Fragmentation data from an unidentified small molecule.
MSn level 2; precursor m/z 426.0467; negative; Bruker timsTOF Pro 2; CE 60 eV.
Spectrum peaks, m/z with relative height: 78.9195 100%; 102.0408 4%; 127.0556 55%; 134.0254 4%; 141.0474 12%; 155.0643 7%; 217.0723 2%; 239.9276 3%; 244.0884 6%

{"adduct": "[M-H]-", "formula": "C20H18BrN3O3", "smiles": "COc1cc(Br)c(CNC(=O)c2cnnc(-c3ccccc3)c2)cc1OC", "name": "N-[(2-bromo-4,5-dimethoxyphenyl)methyl]-6-phenylpyridazine-4-carboxamide"}
